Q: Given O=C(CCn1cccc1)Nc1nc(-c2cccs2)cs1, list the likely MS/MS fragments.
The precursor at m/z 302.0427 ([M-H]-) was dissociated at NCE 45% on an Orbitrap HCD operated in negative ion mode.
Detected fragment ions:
       mz abundance
  57.9754         6
  66.0346       100
  71.9910        25
  95.0248         6
  98.9909         2
 126.0017        14
 162.0671        56
 179.9821        13
 180.9898        87
 207.9897         2
 235.0005        38
 302.0428         7
